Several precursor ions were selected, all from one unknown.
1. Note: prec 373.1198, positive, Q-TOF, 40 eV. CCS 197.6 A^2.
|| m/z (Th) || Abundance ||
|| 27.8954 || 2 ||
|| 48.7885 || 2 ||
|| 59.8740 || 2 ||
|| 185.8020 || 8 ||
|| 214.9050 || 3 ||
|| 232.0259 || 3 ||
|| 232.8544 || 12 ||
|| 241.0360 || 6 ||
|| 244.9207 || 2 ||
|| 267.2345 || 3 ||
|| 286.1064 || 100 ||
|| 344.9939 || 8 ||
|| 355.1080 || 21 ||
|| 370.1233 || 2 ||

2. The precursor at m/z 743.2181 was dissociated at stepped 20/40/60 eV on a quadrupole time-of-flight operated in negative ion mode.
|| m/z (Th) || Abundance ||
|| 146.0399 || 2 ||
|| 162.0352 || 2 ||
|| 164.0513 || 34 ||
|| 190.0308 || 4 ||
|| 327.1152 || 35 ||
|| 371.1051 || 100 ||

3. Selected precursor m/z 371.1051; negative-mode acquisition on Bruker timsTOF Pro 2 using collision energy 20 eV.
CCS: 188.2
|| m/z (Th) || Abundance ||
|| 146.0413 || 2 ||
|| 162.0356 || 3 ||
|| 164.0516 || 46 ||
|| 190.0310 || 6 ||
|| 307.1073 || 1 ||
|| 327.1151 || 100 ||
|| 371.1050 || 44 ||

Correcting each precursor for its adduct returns 372.1125 from 373.1198 as [M+H]+, 372.1127 from 743.2181 as [2M-H]-, 372.1124 from 371.1051 as [M-H]-.
{"formula": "C19H17FN2O5", "fragments": "from the [2M-H]- precursor, 371.1051 C19H16FN2O5-, 327.1152 C18H16FN2O3-, 190.0308 C10H5FNO2-, 164.0513 C9H7FNO-", "smiles": "COc1ccc(CNC(=O)C2CC(=O)Nc3cc(F)ccc32)cc1C(=O)O", "name": "5-{[(7-fluoro-2-oxo-1,2,3,4-tetrahydroquinolin-4-yl)formamido]methyl}-2-methoxybenzoic acid"}
